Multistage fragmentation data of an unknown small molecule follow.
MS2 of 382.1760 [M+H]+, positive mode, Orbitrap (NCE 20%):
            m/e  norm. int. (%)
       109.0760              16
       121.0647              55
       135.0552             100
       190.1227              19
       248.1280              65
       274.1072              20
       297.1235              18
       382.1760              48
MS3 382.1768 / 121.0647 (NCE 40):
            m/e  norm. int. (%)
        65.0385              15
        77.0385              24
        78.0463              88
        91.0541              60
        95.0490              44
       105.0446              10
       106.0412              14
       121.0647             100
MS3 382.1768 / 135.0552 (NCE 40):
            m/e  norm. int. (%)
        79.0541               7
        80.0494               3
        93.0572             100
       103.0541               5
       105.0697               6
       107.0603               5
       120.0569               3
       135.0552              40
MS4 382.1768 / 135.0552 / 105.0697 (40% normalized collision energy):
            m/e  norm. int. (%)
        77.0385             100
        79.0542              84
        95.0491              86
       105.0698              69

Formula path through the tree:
C21H24N3O4+, minus C13H15N3O3 gives C8H9O+
C21H24N3O4+, minus C14H17NO3 gives C7H7N2O+
Elemental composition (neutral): C21H23N3O4
Assigned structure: COc1ccc(C2C(C(=O)NCc3ccncc3)OCC(=O)N2C2CC2)cc1
